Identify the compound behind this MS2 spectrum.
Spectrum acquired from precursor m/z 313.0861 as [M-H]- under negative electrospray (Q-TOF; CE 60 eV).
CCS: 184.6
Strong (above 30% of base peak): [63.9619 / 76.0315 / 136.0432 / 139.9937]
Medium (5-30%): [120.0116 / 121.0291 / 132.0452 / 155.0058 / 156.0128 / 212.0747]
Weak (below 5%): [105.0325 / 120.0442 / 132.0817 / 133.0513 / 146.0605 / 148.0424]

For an [M-H]- ion, the uncharged species has mass 313.0861 + 1.0073 = 314.0934 Da.
63 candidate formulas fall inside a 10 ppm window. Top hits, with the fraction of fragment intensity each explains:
C13H18N2O5S -0.8 ppm, 100%
C8H19ClN6O3S +1.9 ppm, 93%
C10H19FN2O6S -4.5 ppm, 94%
Fragment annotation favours C13H18N2O5S, with a -0.8 ppm error and RDBE of 6.
Assign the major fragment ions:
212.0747 C10H14NO2S-, loss of C3H3NO3
156.0128 C6H6NO2S-, loss of C7H11NO3
139.9937 C6H4O2S-, loss of C7H13N2O3
136.0432 C4H10NO2S-, loss of C9H7NO3
120.0116 C3H6NO2S-, loss of C10H11NO3
76.0315 C6H4-, loss of C7H13N2O5S
63.9619 O2S-, loss of C13H17N2O3
Answer: C13H18N2O5S, CC(C)(C)NS(=O)(=O)c1ccc(C(=O)NCC(=O)O)cc1
